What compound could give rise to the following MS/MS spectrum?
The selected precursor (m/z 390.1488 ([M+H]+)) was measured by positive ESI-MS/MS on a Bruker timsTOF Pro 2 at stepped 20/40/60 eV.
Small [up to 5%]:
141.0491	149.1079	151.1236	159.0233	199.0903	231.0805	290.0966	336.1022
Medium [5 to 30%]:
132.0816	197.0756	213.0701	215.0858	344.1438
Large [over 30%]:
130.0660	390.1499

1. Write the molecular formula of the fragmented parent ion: C19H24N3O4S+
2. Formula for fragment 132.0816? C9H10N+
3. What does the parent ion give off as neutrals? CH2O2 (formic acid (or H2O + CO)) to 344.1438
4. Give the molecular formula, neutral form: C19H23N3O4S
5. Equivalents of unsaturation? 10
6. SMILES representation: CCc1nc(S(=O)(=O)N2Cc3ccccc3CC2C(=O)O)cn1CC1CC1
